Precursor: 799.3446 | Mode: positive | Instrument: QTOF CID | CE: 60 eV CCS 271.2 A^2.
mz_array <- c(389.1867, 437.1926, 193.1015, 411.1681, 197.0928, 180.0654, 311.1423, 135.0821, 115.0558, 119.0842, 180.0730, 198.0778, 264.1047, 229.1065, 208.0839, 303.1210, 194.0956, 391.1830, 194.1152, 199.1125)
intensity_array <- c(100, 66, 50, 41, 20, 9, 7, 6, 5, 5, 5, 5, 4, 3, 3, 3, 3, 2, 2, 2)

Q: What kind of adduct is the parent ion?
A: [2M+Na]+
Q: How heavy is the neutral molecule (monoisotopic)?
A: 388.1787
Q: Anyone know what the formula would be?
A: C24H24N2O3
Q: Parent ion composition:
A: C48H48N4NaO6+
Q: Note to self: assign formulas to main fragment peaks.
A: 411.1681 C24H24N2NaO3+, 197.0928 C9H13N2O3+, 193.1015 C15H13+, 180.0654 C9H10NO3+, 115.0558 C9H7+
Q: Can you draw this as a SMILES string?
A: O=C(c1coc(C2CCOCC2)n1)N1Cc2ccccc2C(c2ccccc2)C1
